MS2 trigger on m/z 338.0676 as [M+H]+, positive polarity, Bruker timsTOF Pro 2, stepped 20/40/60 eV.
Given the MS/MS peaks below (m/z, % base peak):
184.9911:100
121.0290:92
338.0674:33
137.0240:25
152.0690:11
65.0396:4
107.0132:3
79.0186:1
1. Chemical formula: C13H14F3NO4S
2. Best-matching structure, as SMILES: O=S(=O)(c1ccc2c(c1)OCO2)N1CCCC(C(F)(F)F)C1
